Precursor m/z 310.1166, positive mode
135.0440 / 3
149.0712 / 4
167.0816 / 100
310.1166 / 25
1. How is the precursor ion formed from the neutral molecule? [M+H]+
2. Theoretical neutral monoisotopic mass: 309.1089
3. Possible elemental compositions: C17H18ClF2N (-0.8 ppm), C15H14F3N3O (+1.4 ppm), C9H16FN5O6 (+2.8 ppm), C13H19F3NO2P (-4.0 ppm); 20 CHNOPSFCl formulas within 5 ppm
4. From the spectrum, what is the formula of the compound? C15H14F3N3O
5. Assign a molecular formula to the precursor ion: C15H15F3N3O+
6. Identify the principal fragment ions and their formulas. 149.0712 C8H9N2O+
7. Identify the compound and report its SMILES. O=C(Nc1ccc(C(F)(F)F)cc1)c1cn2c(n1)CCCC2
8. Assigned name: N-[4-(TRIFLUOROMETHYL)PHENYL]-5H,6H,7H,8H-IMIDAZO[1,2-A]PYRIDINE-2-CARBOXAMIDE
9. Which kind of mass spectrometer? Orbitrap ID-X
10. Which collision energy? NCE 20
